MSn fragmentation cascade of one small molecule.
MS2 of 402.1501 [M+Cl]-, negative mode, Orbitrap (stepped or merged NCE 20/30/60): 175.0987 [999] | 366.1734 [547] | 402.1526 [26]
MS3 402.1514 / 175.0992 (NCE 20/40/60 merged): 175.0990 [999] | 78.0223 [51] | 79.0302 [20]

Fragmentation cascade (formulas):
C20H22ClFN5O-, minus C11H11ClFNO gives C9H11N4-
{"formula": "C20H22FN5O", "smiles": "c1(C(C)C)nnc2ccc(NC(=O)NC3CC(c4cccc(F)c4)C3)cn12"}
